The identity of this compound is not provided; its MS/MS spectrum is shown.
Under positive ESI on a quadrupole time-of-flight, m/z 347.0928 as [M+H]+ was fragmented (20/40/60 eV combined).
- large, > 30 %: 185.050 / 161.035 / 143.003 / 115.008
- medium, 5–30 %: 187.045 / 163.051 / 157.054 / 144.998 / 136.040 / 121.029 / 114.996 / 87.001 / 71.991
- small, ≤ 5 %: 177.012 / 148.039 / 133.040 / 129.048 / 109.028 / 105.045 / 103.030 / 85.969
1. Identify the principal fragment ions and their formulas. 163.051 C8H7N2O2+, 161.035 C8H5N2O2+, 157.054 C5H9N4S+, 133.040 C7H5N2O+, 115.008 C2H3N4S+, 114.996 C3H3N2OS+, 87.001 C2H3N2S+
2. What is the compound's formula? C14H14N6O3S
3. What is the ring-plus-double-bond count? 11
4. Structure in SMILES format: CC(C)n1nnnc1SCc1nc(-c2ccc3c(c2)OCO3)no1
